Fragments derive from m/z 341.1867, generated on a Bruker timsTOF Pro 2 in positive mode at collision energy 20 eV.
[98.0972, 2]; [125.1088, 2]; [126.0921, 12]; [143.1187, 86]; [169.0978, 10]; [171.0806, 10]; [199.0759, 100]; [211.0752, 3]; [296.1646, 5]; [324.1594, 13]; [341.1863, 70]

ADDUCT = [M+H]+
CANDIDATE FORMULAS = C20H24N2O3 (+2.1 ppm), C19H29ClO3 (-3.2 ppm), C15H25ClN6O (+4.7 ppm), C17H28N2O3S (-7.8 ppm), C14H29ClN2O5 (+8.6 ppm); 41 CHNOPSFCl formulas within 10 ppm
FORMULA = C20H24N2O3
NEUTRAL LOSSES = H3N (ammonia) to 324.1594
GROUPS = amide, benzene ring, piperidine, furan
SMILES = CC1CCC(C(N)=O)CN1C(=O)Cc1coc2cc3c(cc12)CCC3
